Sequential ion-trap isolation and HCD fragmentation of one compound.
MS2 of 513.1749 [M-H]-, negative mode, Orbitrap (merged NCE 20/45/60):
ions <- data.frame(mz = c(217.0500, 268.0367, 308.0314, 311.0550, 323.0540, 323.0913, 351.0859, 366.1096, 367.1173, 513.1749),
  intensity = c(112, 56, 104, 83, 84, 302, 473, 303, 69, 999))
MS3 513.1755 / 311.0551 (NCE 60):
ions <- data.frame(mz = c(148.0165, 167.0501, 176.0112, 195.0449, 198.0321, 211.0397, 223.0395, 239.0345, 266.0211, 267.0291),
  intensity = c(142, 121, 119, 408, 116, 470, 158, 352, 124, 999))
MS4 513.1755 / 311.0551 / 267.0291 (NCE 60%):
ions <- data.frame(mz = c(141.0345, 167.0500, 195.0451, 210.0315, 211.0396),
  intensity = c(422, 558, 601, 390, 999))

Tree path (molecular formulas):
C27H29O10-, minus C10H18O4 gives C17H11O6-, minus C2H4O gives C15H7O5-
1. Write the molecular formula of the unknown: C27H30O10
2. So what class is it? Flavonoids / Flavonoid glycosides
3. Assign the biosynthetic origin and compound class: Shikimates and Phenylpropanoids > Flavonoids
4. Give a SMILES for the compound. COc1ccc(-c2oc3c(CC=C(C)C)c(O)cc(O)c3c(=O)c2OC2OC(C)C(O)C(O)C2O)cc1
5. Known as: Baohuoside I
